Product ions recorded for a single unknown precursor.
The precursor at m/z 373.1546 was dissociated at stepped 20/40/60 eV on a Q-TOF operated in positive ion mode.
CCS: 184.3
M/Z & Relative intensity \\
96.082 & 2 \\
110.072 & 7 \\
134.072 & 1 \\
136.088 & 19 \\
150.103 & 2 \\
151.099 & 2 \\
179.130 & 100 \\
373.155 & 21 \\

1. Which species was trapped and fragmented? [M+H]+
2. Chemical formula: C18H21ClN6O
3. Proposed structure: Cc1nc(C2CCCN(CCc3nc(-c4ccc(Cl)cc4)no3)C2)n[nH]1
